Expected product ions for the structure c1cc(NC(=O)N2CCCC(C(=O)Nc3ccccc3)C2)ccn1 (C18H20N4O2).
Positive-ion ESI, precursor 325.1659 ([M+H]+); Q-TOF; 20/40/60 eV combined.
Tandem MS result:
above 30% of base peak: m/z 205.1340 [C12H17N2O+], 121.0402 [C6H5N2O+], 84.0813 [C5H10N+]
5-30%: m/z 112.0763 [C6H10NO+]
below 5%: m/z 187.1235 [C12H15N2+], 176.1079 [C11H14NO+], 120.0448 [C7H6NO+], 93.0452 [C5H5N2+]
CCS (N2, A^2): 182.2
